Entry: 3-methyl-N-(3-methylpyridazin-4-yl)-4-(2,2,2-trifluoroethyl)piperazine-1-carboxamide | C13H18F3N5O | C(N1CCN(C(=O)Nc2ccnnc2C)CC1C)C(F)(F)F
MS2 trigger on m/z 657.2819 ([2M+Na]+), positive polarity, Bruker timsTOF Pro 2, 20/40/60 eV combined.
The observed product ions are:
MZ:340.1355 height:100 id:C13H18F3N5NaO+; MZ:158.0328 height:23 id:C6H5N3NaO+
